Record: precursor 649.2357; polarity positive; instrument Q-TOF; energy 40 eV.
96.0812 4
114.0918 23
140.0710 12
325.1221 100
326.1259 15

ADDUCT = [2M+H]+
FORMULA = C15H20N2O4S
PRECURSOR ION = C30H41N4O8S2+
FRAGMENTS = 140.0710 C7H10NO2+; 114.0918 C6H12NO+; 96.0812 C6H10N+
NAME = N-[(4-methanesulfonylphenyl)methyl]-8-oxa-3-azabicyclo[3.2.1]octane-3-carboxamide
SMILES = CS(=O)(=O)c1ccc(CNC(=O)N2CC3CCC(C2)O3)cc1
